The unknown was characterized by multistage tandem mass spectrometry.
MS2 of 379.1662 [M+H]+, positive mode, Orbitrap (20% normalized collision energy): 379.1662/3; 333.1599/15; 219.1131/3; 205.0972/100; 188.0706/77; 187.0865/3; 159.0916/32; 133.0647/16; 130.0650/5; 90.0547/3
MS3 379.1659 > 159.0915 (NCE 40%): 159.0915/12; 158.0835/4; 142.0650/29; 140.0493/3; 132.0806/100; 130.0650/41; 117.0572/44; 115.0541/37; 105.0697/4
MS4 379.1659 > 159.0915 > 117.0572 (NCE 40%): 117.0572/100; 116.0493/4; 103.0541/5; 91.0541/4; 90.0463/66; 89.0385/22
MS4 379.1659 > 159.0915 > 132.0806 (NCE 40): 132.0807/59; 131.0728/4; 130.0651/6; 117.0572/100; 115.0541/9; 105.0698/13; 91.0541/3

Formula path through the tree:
C22H23N2O4+ -(C12H12O4)-> C10H11N2+ -(C2H4N)-> C8H7N+
C22H23N2O4+ -(C12H12O4)-> C10H11N2+ -(CHN)-> C9H10N+
- What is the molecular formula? C22H22N2O4
- Into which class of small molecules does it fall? Organic acids and derivatives / Carboxylic acids and derivatives
- SMILES: c1ccc2c(CC(NC(=O)CCc3ccc4c(c3)CCO4)C(=O)O)c[nH]c2c1
